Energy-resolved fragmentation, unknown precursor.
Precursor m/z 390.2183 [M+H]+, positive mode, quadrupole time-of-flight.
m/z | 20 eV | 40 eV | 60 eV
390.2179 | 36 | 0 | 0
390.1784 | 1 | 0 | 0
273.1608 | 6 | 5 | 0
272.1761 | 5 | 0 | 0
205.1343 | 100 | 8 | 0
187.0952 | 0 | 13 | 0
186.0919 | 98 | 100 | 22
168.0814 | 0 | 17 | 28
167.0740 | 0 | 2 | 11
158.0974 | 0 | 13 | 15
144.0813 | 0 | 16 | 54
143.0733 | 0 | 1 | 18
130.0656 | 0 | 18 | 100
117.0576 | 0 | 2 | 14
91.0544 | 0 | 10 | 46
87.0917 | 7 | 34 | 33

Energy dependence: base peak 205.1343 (C12H17N2O+) at low CE -> 130.0656 (C9H8N+) at high CE.
- Which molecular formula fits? C24H27N3O2
- Which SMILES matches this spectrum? O=C(CCCc1c[nH]c2ccccc12)N1CCN(C(=O)Cc2ccccc2)CC1
